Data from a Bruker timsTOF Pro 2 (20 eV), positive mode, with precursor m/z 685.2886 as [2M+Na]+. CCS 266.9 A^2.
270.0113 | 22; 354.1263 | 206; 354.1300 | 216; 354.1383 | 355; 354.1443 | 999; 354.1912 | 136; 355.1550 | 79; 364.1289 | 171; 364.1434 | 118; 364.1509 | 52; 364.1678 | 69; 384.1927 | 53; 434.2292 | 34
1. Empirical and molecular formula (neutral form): C15H20F3N3O2
2. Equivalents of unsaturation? 6
3. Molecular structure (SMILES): CN1CC(NC(=O)c2coc(C3CCC3)n2)CCC1C(F)(F)F
4. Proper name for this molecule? 2-cyclobutyl-N-[1-methyl-6-(trifluoromethyl)piperidin-3-yl]-1,3-oxazole-4-carboxamide
